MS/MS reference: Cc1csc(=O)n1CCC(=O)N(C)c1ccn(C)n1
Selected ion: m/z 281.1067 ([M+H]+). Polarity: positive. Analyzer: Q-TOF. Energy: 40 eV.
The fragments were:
**+++, over 30%** 112.088 116.017 166.098
**++, 5 to 30%** 97.064 100.022 110.072 124.087 128.017 138.103 170.028
**+, up to 5%** 73.011 97.077 138.067
